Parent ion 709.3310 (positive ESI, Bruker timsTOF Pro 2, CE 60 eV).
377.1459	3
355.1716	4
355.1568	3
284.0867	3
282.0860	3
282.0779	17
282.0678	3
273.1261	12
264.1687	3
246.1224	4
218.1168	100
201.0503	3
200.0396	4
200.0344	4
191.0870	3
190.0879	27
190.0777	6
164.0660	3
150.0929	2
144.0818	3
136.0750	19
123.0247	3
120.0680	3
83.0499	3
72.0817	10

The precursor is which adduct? [2M+H]+
Give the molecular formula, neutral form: C17H26N2O4S
Assign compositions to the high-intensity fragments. 282.0779 C13H16NO4S+; 273.1261 C12H21N2O3S+; 218.1168 C13H16NO2+; 190.0879 C11H12NO2+; 136.0750 C8H10NO+
Identify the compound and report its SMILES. CCOc1ccc(S(=O)(=O)N(CC)CC)cc1NC(=O)C1CCC1
